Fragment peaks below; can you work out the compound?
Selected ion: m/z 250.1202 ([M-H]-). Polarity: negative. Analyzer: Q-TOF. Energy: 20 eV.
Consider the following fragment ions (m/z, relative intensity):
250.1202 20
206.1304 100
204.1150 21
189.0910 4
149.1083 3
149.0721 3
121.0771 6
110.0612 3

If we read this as [M-H]-, the neutral should be 250.1202 + 1.0073 = 251.1275 Da.
The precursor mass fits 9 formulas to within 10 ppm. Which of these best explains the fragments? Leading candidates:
C12H17N3O3 +1.9 ppm, 100%
C9H18FN3O4 -2.6 ppm, 88%
C7H18ClN7O +5.3 ppm, 8%
C10H14FN7 -7.9 ppm, 7%
C12H17N3O3 (+1.9 ppm, RDBE 6) gives the best fit to the product ions.
Assigned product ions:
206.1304 C11H16N3O-, loss of carbon dioxide (CO2)
204.1150 C11H14N3O-, loss of formic acid (or H2O + CO) (CH2O2)
149.0721 C8H9N2O-, loss of C4H7NO2
121.0771 C7H9N2-, loss of C5H7NO3
The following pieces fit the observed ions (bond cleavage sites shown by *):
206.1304 *C(C)N(C)C(=O)c1cncnc1C(C)C
204.1150 *C(C)N(C)C(=O)c1cncnc1C(C)C
149.0721 *C(=O)c1cncnc1C(C)C
121.0771 *c1cncnc1C(C)C
Spectrum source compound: CC(C)c1ncncc1C(=O)N(C)C(C)C(=O)O, C12H17N3O3.
